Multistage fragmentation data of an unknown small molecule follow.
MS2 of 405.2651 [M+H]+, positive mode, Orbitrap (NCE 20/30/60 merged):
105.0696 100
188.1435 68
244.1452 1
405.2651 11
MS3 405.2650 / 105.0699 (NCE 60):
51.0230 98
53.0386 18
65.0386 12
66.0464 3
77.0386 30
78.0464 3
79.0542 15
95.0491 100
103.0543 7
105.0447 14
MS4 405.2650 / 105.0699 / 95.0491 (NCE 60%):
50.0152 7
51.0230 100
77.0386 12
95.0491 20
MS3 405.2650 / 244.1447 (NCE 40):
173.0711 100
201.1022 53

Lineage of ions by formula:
C25H33N4O+, minus C17H24N4O gives C8H9+
C25H33N4O+, minus C11H15N gives C14H18N3O+
Question: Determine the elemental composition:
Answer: C25H32N4O
Question: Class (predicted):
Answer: Organoheterocyclic compounds > Piperidines > Benzylpiperidines
Question: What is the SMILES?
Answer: C1(n2c(=O)[nH]c3ccccc32)CCN(C2CCN(Cc3ccccc3C)CC2)CC1
Question: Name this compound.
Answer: TBPB
